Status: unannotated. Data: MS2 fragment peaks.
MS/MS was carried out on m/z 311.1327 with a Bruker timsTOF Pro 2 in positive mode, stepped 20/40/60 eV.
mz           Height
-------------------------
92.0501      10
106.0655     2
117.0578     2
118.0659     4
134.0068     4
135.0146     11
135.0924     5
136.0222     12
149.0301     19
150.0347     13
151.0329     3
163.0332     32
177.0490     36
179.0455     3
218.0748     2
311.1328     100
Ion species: [M+H]+
Neutral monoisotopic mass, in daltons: 310.1252
m/z 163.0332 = C8H7N2S+
Q: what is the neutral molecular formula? C17H18N4S
IHD? 11
Best-matching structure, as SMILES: C1CN(Cc2ccccn2)CCN1c1ccnc2ccsc12
What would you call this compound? 1-[(pyridin-2-yl)methyl]-4-{thieno[3,2-b]pyridin-7-yl}piperazine
